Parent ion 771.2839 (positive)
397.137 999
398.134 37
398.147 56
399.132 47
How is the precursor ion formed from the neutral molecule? [2M+Na]+
Formula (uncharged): C17H24F2N2O3S
MS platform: Bruker timsTOF Pro 2
Which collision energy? 20 eV
CCS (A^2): 257.3
